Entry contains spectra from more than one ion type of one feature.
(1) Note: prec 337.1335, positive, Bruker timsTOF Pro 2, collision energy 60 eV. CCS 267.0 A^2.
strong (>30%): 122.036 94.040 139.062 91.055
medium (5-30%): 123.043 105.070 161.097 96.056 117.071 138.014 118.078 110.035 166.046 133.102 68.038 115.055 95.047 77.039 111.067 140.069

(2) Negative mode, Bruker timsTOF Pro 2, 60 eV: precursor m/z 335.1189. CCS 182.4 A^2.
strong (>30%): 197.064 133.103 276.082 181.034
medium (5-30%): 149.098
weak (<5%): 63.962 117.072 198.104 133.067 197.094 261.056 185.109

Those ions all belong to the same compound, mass 336.1262 from 337.1335 as [M+H]+, 336.1262 from 335.1189 as [M-H]-.
Proposed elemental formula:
C15H20N4O3S
What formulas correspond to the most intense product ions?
from the [M+H]+ precursor, 139.062 C5H7N4O+, 122.036 C5H4N3O+, 117.071 C9H9+, 96.056 C4H6N3+, 94.040 C4H4N3+
Annotated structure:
N(c1cnn(C)c1C(N)=O)S(=O)(=O)c1ccc(C(C)(C)C)cc1
